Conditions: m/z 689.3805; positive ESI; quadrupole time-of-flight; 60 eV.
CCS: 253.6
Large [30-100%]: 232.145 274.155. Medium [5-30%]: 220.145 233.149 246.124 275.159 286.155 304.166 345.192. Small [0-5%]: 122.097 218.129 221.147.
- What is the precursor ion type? [2M+H]+
- exact_mass_neutral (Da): 344.1848
- Any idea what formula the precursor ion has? C36H49N8O6+
- What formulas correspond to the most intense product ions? 274.155 C15H20N3O2+; 232.145 C13H18N3O+; 220.145 C12H18N3O+
- Deduce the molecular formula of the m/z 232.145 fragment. C13H18N3O+
- Which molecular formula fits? C18H24N4O3
- Count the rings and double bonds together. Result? 9
- Present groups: amide, pyrrolidine
- SMILES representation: CC(=O)N1CC(C(=O)N2CC3CCCC3(c3nnc(C4CC4)o3)C2)C1
